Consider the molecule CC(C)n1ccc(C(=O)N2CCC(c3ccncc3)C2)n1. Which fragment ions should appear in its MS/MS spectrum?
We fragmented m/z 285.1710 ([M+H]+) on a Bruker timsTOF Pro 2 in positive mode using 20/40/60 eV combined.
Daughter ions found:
95.0246 94 C4H3N2O+
118.0660 2 C8H8N+
120.0817 16 C8H10N+
132.0818 4 C9H10N+
137.0720 88 C7H9N2O+
166.0986 4 C8H12N3O+
243.1250 3 C13H15N4O+
285.1712 100 C16H21N4O+
CCS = 172.8
